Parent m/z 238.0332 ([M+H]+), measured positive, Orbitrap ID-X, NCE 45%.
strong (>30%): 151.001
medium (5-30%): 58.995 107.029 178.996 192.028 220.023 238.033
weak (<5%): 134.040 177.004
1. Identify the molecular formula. C11H8FNO2S
2. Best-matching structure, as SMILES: Cc1nc(C(=O)O)c(-c2ccc(F)cc2)s1
